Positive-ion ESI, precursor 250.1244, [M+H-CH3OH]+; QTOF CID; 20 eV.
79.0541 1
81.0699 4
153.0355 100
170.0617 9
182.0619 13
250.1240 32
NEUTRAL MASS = 281.1427
CANDIDATE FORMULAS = C15H20FNO3 (+2.2 ppm), C10H23N3O4S (+8.6 ppm), C13H20ClN5 (+9.3 ppm), C12H24FNO3S (-9.8 ppm); 17 CHNOPSFCl formulas within 10 ppm
FORMULA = C15H20FNO3
RDBE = 6
SMILES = COCC1(CCNC(=O)c2cc(F)ccc2OC)CC1
